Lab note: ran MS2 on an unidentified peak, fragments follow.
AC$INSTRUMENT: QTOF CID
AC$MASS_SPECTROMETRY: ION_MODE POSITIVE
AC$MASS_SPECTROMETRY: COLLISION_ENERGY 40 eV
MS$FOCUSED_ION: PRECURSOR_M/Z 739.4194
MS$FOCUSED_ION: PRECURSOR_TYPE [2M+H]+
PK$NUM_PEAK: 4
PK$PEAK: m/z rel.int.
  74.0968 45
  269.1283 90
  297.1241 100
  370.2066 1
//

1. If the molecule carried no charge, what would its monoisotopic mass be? 369.2052
2. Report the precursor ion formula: C42H55N6O6+
3. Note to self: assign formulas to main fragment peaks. 297.1241 C17H17N2O3+, 269.1283 C16H17N2O2+, 74.0968 C4H12N+
4. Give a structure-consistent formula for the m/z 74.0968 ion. C4H12N+
5. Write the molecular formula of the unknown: C21H27N3O3
6. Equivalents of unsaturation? 10
7. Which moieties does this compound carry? amide; benzene ring; pyridine
8. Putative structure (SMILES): CCN(CC)C(=O)C1(NC(=O)c2cc3ccccc3c(=O)[nH]2)CCCCC1
